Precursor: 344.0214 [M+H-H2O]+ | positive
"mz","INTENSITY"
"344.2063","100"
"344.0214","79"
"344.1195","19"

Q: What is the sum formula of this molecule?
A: C17H12FNO3S2
Q: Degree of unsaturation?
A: 12
Q: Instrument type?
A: Orbitrap ID-X
Q: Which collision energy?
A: NCE 20%
